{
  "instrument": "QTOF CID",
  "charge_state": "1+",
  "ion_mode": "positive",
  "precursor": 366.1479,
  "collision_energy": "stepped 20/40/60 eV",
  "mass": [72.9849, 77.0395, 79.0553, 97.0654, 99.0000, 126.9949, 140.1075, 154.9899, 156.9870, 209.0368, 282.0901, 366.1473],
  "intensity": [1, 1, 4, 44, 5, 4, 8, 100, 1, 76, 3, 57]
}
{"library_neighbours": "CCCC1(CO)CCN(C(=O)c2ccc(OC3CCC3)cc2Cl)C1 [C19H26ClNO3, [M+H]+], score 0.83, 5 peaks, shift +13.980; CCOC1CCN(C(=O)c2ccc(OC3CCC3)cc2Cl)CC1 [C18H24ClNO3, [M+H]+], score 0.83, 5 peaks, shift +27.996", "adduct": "[M+H]+", "candidate_formulas": "C25H19NO2 (-2.6 ppm), C18H24FN3S2 (+2.9 ppm), C19H24ClNO4 (+3.4 ppm), C17H21ClFN5O (-3.4 ppm), C15H22F3N3O2S (+5.9 ppm); 79 CHNOPSFCl formulas within 10 ppm", "formula": "C19H24ClNO4", "precursor_ion": "C19H25ClNO4+", "fragments": "209.0368 C11H10ClO2+; 154.9899 C7H4ClO2+; 97.0654 C6H9O+", "smiles": "O=C(c1ccc(OC2CCC2)cc1Cl)N1CCOC2(CCCOC2)C1"}
